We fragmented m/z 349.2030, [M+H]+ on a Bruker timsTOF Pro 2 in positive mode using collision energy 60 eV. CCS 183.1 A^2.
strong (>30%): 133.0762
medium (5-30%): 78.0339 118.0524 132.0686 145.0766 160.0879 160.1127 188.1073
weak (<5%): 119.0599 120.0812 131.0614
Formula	C21H24N4O
Fragments	160.1127 C11H14N+; 160.0879 C9H10N3+; 145.0766 C9H9N2+; 133.0762 C8H9N2+; 118.0524 C7H6N2+
Groups	lactam, secondary amine, benzene ring, pyridine, imidazole
Smiles	Cc1nc2ccccn2c1CNC(C)c1ccc2c(c1)C(C)(C)C(=O)N2
